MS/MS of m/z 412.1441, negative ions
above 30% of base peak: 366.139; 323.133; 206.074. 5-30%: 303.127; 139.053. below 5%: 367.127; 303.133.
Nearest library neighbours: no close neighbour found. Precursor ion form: [M+HCOO]-. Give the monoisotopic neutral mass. 367.1463. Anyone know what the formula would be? C18H23ClFN3O2. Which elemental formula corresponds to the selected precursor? C19H24ClFN3O4-. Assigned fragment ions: 366.139 C18H22ClFN3O2-; 323.133 C17H21ClFN2O-; 303.127 C17H20ClN2O-; 206.074 C12H13ClN-. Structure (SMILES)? NC(=O)N1CCCC1C(=O)NCC1(c2cccc(Cl)c2F)CCCC1. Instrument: Bruker timsTOF Pro 2. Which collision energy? 20 eV. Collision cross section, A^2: 189.3.
